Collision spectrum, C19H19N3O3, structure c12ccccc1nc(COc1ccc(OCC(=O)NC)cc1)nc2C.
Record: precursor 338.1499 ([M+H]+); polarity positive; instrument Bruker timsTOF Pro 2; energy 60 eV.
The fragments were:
strong (>30%): 117.0578,118.0652,143.0609,158.0843
medium (5-30%): 77.0393,89.0392,91.0548,102.0345,116.0501,130.0657,157.0764,183.0918,209.1080,249.1022
weak (<5%): 90.0465
CCS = 186.9
